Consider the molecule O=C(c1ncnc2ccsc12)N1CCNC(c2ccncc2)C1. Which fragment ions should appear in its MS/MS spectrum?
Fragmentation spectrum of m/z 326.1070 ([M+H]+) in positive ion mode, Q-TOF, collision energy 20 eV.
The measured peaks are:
121.0768  7 / 135.0018  2 / 147.0924  26 / 206.0389  100 / 308.0970  2 / 326.1075  79
Collision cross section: 177.7
